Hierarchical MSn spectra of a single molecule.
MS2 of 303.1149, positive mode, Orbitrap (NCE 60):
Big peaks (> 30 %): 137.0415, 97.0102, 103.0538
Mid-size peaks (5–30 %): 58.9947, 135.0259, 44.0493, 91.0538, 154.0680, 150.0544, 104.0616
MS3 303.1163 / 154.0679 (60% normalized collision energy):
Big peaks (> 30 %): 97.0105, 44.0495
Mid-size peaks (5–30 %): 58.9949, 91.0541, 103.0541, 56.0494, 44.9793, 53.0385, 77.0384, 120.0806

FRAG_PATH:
C16H19N2O2S+, minus C8H7NO2 gives C8H12NS+
Q: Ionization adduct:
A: [M+H]+
Q: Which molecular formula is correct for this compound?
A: C16H18N2O2S
Q: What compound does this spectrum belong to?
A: N-(3-methoxyphenyl)-3-(thiophen-2-yl)pyrrolidine-1-carboxamide
Q: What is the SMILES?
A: COc1cccc(NC(=O)N2CCC(c3cccs3)C2)c1
